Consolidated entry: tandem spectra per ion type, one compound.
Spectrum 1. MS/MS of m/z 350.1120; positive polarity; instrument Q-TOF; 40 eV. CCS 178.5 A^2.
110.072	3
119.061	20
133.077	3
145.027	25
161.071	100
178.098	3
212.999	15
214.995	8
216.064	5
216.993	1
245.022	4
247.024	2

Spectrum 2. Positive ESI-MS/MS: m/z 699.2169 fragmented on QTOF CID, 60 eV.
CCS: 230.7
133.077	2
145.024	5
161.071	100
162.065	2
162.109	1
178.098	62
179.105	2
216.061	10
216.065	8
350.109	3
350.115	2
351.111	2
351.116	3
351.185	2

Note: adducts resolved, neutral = 349.1047 from 350.1120 as [M+H]+; 349.1048 from 699.2169 as [2M+H]+.
Formula: C17H14F3N3O2
Fragments: from the [M+H]+ precursor, 216.064 C10H9F3NO+, 178.098 C9H12N3O+, 161.071 C9H9N2O+, 145.027 C7H4F3+, 119.061 C7H7N2+
Smiles: c1c(F)c(F)cc(CC(=O)NCCn2c(=O)[nH]c3ccccc32)c1F
Name: N-[2-(2-oxo-2,3-dihydro-1H-1,3-benzodiazol-1-yl)ethyl]-2-(2,4,5-trifluorophenyl)acetamide
